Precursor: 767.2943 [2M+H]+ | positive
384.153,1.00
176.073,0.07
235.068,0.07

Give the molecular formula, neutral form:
C21H19F2N3O2
Fragment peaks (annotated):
235.068 C12H9F2N2O+
What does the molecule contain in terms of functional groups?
amide; phenol; benzene ring; pyrazole; aryl fluoride
Give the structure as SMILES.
Cc1nn(-c2ccc(F)cc2F)c(C)c1C(=O)N1CCc2ccc(O)cc2C1
Which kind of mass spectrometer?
Bruker timsTOF Pro 2
Energy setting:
20/40/60 eV combined
CCS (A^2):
278.1
